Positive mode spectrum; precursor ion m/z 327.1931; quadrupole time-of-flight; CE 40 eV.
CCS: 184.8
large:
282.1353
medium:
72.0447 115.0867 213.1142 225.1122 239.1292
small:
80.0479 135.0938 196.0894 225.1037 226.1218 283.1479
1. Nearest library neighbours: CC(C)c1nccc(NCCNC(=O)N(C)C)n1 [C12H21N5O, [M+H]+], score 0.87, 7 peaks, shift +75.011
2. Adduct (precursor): [M+H]+
3. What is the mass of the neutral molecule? 326.1855
4. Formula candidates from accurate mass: C17H22N6O (+1.0 ppm), C17H30N2S2 (+2.4 ppm), C9H26N8O3S (+3.0 ppm); 32 CHNOPSFCl formulas within 10 ppm
5. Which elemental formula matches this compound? C17H22N6O
6. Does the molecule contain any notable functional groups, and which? urea, pyridine, pyrimidine
7. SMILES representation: CN(C)C(=O)NCCNc1nc(-c2ccncc2)nc2c1CCC2
